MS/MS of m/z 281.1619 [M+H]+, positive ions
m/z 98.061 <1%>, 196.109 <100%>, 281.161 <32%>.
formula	C13H20N4O3
fragments	196.109 C9H14N3O2+
groups	amide; alcohol; tertiary amine; pyrrolidine; pyrazole
smiles	Cn1cc(OC2CN(CC(=O)NC3CC3)CC2O)cn1
instrument	Bruker timsTOF Pro 2
collision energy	20 eV
